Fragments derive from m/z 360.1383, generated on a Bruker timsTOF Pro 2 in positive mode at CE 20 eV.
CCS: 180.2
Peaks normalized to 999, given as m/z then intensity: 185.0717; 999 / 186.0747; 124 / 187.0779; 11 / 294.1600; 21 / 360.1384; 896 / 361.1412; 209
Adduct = [M+H]+
Formula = C18H21N3O3S
Smiles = C=CCN(C(=O)c1ccc(-n2nccc2C)cc1)C1CCS(=O)(=O)C1
Name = N-(1,1-dioxo-1lambda6-thiolan-3-yl)-4-(5-methyl-1H-pyrazol-1-yl)-N-(prop-2-en-1-yl)benzamide
